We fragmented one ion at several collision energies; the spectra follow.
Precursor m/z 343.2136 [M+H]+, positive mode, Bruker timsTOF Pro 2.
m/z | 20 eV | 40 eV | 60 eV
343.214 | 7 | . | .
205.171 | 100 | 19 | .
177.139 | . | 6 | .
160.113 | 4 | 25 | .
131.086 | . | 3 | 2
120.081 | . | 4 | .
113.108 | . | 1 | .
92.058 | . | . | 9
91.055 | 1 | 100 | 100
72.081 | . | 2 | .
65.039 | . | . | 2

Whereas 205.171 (C13H21N2+) is the most intense fragment under gentle conditions, 91.055 (C7H7+) prevails under harsh ones.
Fragments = 205.171 C13H21N2+, 160.113 C11H14N+, 91.055 C7H7+
Formula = C19H26N4O2
Smiles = CCN(C(=O)NCc1cc(C)no1)C1CCN(Cc2ccccc2)C1
